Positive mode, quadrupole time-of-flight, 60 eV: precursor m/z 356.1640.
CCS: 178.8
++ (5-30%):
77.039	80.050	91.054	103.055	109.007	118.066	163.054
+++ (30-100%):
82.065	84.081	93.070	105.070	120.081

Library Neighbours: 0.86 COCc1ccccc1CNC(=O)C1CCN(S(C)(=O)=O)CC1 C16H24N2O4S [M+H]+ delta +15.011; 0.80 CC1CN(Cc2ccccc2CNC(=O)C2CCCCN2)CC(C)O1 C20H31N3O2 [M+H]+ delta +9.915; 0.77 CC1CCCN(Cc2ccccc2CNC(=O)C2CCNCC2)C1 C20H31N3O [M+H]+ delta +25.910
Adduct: [M+H]+
Formula: C16H25N3O4S
Diagnostic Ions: 91.054 = benzyl/tropylium, 84.081 = tetrahydropyridinium (piperidine type), 77.039 = phenyl
Smiles: CCOCc1ccccc1CNC(=O)C1CCN(S(N)(=O)=O)CC1
